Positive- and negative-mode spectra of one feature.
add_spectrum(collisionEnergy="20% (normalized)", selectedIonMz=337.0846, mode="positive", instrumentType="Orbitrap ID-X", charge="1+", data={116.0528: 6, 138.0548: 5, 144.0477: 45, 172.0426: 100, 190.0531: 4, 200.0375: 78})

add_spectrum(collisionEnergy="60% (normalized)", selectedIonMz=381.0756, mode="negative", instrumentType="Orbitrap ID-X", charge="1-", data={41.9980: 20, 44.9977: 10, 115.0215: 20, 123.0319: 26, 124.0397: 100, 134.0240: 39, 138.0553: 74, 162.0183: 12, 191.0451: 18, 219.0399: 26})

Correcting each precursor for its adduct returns 336.0773 from 337.0846 as [M+H]+; 336.0774 from 381.0756 as [M+HCOO]-.
1. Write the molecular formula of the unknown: C15H16N2O5S
2. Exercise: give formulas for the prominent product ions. from the [M+HCOO]- precursor, 219.0399 C10H7N2O4-, 138.0553 C7H8NO2-, 134.0240 C7H4NO2-, 124.0397 C6H6NO2-, 123.0319 C6H5NO2-
3. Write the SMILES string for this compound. CC1SC(C)C(=O)N(CC(=O)Nc2ccc3c(c2)OCO3)C1=O
